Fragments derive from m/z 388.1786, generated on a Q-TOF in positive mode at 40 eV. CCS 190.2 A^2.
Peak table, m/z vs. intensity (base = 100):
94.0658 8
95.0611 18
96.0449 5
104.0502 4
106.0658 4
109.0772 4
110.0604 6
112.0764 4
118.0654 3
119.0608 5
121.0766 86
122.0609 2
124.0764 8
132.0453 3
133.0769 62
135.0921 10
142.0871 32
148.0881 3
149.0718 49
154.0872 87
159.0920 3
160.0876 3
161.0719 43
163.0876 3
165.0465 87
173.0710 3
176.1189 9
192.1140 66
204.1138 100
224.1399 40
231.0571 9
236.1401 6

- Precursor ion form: [M+H]+
- What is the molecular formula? C19H22FN5O3
- Please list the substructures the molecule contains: lactam, methoxy, aniline nitrogen, benzene ring, pyrazole, aryl fluoride
- Structure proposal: COCCN1C(=O)CC(CNc2nc3cc(F)ccc3o2)C1c1cnn(C)c1
